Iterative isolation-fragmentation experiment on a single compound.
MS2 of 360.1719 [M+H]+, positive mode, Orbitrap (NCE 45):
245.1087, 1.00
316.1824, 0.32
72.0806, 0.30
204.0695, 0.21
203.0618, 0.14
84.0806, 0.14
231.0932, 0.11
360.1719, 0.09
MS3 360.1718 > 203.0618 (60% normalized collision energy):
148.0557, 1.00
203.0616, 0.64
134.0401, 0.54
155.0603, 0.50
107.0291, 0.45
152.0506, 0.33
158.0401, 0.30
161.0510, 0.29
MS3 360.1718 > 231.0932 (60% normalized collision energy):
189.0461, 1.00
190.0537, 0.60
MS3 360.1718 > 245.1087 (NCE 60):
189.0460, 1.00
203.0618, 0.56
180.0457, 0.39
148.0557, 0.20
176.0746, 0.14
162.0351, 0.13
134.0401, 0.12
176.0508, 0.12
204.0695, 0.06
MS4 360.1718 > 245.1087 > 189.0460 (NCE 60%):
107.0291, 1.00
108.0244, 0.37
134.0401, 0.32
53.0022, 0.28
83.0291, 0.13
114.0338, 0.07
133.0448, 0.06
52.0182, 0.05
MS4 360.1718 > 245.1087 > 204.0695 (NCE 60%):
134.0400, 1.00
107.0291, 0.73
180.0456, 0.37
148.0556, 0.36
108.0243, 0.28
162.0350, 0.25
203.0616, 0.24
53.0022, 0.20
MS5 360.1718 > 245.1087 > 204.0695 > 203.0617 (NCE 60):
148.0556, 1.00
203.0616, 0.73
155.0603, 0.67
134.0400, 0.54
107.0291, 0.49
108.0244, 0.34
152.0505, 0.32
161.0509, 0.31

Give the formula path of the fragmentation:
C19H23FN3O3+ -(C8H15NO2)-> C11H8FN2O+
C19H23FN3O3+ -(C6H11NO2)-> C13H12FN2O+
C19H23FN3O3+ -(C5H9NO2)-> C14H14FN2O+ -(C4H8)-> C10H6FN2O+
C19H23FN3O3+ -(C5H9NO2)-> C14H14FN2O+ -(C3H5)-> C11H9FN2O+ -(H)-> C11H8FN2O+
Formula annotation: C19H22FN3O3. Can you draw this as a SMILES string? CCN1CCN(c2cc3c(cc2F)c(=O)c(C(=O)O)cn3C2CC2)CC1. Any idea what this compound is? Enrofloxacin.
